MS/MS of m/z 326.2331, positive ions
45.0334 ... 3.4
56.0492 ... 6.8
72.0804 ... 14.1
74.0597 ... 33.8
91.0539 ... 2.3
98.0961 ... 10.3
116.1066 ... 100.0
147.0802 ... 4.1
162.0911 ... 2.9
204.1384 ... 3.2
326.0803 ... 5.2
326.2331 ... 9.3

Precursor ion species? [M+H]+. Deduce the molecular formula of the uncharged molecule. C18H31NO4. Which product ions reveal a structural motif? 91.0539 = benzyl/tropylium. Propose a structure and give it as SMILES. c1cc(OCC(O)CNC(C)C)ccc1COCCOC(C)C. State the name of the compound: Bisoprolol. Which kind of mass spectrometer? Orbitrap ID-X. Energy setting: NCE 30.
